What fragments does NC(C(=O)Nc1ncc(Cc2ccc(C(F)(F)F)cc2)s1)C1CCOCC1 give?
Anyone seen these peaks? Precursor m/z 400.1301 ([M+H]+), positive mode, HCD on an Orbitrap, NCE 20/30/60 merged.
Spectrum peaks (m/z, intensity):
Mass;Abund
67.0542;9
69.0699;4
79.0542;3
97.0647;23
114.0912;26
159.0417;35
259.0513;100
285.0310;3
400.1302;19
